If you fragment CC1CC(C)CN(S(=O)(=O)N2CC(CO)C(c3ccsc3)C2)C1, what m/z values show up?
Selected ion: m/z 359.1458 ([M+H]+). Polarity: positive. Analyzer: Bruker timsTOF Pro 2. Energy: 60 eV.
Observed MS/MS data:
strong (>30%): 97.0112 [C5H5S+] 98.0969 [C6H12N+] 112.1125 [C7H14N+] 123.0267 [C7H7S+]
medium (5-30%): 77.0389 [C6H5+] 79.0547 [C6H7+] 83.0860 [C6H11+] 115.0545 134.0192 [C8H6S+] 135.0266 [C8H7S+] 137.0425 [C8H9S+] 149.0297 [C8H7NS+]
Ion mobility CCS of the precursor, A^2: 182.0
